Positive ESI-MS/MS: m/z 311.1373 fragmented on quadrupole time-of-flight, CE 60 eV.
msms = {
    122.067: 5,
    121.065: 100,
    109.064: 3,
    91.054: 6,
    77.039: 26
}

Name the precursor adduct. [M+Na]+
For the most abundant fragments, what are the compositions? 121.065 C8H9O+, 91.054 C7H7+, 77.039 C6H5+
Assignment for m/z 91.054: C7H7+
Deduce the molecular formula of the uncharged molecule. C16H20N2O3
Connectivity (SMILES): CCCOc1ccc(CNC(=O)c2cc(C)on2)c(C)c1
